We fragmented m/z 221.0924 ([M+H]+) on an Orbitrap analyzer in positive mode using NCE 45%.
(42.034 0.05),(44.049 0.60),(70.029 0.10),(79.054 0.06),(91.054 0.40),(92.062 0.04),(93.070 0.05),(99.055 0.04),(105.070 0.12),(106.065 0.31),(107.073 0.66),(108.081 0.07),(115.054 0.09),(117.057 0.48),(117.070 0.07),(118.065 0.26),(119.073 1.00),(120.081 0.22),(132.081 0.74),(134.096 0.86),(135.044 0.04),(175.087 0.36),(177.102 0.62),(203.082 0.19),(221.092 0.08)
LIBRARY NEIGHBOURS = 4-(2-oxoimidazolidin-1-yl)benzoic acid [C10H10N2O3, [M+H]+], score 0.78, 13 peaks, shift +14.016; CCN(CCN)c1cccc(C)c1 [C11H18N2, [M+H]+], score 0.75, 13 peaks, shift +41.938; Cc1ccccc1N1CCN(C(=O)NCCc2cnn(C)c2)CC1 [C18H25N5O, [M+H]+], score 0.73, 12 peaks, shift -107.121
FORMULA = C11H12N2O3
SMILES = Cc1cc(C(=O)O)ccc1N1CCNC1=O
